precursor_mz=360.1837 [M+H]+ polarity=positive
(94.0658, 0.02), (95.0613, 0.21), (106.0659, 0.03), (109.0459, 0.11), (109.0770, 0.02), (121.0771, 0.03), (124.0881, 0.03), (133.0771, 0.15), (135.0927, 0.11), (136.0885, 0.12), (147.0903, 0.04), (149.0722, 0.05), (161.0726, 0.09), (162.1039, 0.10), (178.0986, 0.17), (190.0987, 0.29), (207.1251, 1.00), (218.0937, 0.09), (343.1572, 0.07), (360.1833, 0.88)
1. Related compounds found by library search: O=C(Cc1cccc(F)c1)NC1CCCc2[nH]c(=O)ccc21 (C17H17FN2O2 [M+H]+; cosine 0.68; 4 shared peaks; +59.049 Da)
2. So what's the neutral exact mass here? 359.1758
3. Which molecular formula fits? C18H22FN5O2
4. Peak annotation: 343.1572 C18H20FN4O2+, 218.0937 C11H12N3O2+, 109.0459 C7H6F+
5. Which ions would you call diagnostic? 109.0459 = fluorobenzyl
6. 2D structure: Cn1cc(C2CN(CC(=O)NCc3ccccc3F)CC2C(N)=O)cn1
7. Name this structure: (3R,4S)-1-({[(2-fluorophenyl)methyl]carbamoyl}methyl)-4-(1-methyl-1H-pyrazol-4-yl)pyrrolidine-3-carboxamide
8. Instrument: Bruker timsTOF Pro 2
9. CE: stepped 20/40/60 eV
10. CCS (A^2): 192.2
